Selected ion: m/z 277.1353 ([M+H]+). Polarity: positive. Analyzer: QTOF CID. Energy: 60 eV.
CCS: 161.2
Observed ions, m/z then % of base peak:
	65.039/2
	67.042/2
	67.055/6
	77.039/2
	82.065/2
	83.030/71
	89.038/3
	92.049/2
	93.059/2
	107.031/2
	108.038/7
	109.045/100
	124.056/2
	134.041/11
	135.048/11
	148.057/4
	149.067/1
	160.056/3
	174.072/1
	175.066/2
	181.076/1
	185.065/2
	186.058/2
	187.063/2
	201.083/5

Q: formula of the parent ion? C15H18FN2O2+
State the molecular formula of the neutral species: C15H17FN2O2
In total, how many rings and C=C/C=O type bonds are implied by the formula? 8
Deduced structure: COCC1(Cc2nc(-c3cc(C)cc(F)c3)no2)CC1
